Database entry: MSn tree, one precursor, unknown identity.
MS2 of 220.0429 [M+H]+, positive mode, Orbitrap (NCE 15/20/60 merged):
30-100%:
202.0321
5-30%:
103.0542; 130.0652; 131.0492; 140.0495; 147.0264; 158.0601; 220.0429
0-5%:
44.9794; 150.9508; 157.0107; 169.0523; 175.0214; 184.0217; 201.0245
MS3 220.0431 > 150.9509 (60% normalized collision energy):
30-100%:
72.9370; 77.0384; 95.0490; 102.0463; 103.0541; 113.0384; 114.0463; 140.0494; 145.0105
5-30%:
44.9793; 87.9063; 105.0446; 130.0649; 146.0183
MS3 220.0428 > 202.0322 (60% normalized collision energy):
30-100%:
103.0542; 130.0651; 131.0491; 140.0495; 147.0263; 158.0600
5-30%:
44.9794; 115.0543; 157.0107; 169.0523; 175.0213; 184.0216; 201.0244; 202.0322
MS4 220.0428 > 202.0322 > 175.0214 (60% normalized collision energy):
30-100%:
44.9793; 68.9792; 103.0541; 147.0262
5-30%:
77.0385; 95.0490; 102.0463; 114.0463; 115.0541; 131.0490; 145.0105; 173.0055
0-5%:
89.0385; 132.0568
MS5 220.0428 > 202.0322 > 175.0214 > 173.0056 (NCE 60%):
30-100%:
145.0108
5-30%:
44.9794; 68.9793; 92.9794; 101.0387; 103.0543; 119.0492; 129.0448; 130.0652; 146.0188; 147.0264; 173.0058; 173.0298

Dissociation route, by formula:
C11H10NO2S+ -(H2O)-> C11H8NOS+ -(CHN)-> C10H7OS+ -(H2)-> C10H5OS+
formula	C11H9NO2S
smiles	O=C(O)c1ncsc1Cc1ccccc1
